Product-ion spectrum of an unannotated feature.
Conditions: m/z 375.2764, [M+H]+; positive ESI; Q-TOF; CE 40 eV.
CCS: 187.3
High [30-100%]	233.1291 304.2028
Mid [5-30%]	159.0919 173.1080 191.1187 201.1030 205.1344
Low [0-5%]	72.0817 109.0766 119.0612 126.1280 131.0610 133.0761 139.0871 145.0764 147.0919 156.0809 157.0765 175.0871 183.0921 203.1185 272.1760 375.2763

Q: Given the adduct [M+H]+, what is the neutral mass? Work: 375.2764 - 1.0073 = 374.2691 Da.
Mass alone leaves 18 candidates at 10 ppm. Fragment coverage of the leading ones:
C21H34N4O2 +2.5 ppm, 99%
C11H32F2N10O2 +3.6 ppm, 72%
C16H35ClN8 +4.8 ppm, 85%
The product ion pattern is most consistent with C21H34N4O2 (mass error +2.5 ppm, RDBE 7).
Subformula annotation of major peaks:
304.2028 C17H26N3O2+, loss of pyrrolidine (C4H9N)
233.1291 C13H17N2O2+, loss of C8H18N2
205.1344 C12H17N2O+, loss of C9H18N2O
201.1030 C12H13N2O+, loss of C9H22N2O
191.1187 C11H15N2O+, loss of C10H20N2O
ID: COCCn1nccc1C12CCC(C1)C2C(=O)NCC(C)(C)N1CCCC1  FORMULA: C21H34N4O2
